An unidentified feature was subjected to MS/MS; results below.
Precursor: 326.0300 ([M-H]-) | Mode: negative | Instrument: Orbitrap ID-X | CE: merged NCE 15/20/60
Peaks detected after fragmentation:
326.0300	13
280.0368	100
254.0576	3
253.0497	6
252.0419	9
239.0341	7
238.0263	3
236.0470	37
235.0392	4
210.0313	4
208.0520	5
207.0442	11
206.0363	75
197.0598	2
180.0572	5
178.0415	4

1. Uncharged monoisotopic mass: 327.0379
2. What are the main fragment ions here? 280.0368 C16H8O5-, 236.0470 C15H8O3-, 206.0363 C14H6O2-
3. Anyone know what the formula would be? C16H9NO7
4. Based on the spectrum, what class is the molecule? Benzenoids / Phenanthrenes and derivatives
5. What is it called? Aristolochic acid C
6. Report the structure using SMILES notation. [O-][N+](=O)c1cc2ccc(O)cc2c2c3c(cc(C(=O)O)c12)OCO3
7. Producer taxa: Aristolochia zollingeriana, Aristolochia pubescens, Aristolochia kankauensis, among others
